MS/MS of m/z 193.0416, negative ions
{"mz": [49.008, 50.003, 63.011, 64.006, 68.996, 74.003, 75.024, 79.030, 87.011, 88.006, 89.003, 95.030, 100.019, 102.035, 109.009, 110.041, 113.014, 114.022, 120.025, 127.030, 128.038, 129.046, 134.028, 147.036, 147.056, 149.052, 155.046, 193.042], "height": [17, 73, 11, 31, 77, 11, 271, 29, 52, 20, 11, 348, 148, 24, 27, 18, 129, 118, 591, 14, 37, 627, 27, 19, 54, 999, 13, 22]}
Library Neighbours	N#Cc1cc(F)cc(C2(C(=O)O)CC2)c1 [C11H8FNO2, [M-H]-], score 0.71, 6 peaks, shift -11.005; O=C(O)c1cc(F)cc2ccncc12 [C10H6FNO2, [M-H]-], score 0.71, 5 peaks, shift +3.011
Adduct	[M-H]-
Candidate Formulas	C9H7FN2O2 (-1.4 ppm), C4H8ClFN6 (+3.0 ppm), C10H11O2P (-4.1 ppm), C12H6N2O (+4.5 ppm), C11H11ClO (-5.0 ppm)
Formula	C9H7FN2O2
Groups	carboxylic acid, benzene ring, pyrazole, aryl fluoride
Smiles	Cn1ncc2ccc(F)c(C(=O)O)c21
Instrument	Orbitrap ID-X, MSn scans merged into one pseudo-MS2
Collision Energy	stepped or merged NCE 15/20/40/60
